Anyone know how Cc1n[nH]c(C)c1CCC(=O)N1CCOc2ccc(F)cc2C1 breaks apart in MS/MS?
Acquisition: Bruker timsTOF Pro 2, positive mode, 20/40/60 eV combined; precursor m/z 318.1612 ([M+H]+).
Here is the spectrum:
big peaks (30-100%): 109.077, 318.163 [C17H21FN3O2+]
mid-size peaks (5-30%): 151.087, 168.083 [C9H11FNO+]
small peaks (0-5%): 68.051 [C4H6N+], 97.077 [C5H9N2+], 194.130
CCS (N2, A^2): 169.0
